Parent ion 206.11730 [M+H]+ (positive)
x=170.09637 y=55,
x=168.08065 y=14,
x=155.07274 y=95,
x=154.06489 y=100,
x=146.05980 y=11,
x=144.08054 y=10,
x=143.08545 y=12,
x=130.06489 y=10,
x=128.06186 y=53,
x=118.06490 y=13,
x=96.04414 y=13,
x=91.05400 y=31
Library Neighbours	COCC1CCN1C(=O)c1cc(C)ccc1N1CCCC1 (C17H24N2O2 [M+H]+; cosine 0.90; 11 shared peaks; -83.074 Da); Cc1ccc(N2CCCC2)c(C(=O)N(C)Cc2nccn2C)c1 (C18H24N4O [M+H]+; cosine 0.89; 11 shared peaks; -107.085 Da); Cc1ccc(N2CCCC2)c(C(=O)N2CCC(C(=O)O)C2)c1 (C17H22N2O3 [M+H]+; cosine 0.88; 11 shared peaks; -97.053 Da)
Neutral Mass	205.1103
Formula	C12H15NO2
Rdbe	6
Groups	carboxylic acid, aniline nitrogen, benzene ring, pyrrolidine
Smiles	Cc1ccc(N2CCCC2)c(C(=O)O)c1
Instrument	Orbitrap ID-X
Collision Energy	60% (normalized)
